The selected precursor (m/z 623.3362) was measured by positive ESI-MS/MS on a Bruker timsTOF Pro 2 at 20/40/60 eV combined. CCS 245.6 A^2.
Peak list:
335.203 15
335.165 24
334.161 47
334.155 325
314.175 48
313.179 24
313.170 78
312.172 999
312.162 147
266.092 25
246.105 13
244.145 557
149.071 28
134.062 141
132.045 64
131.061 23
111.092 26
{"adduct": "[2M+H]+", "formula": "C18H21N3O2", "smiles": "CN(C(=O)C1CC1)c1ccccc1-c1nc(C2CCCC2)no1"}
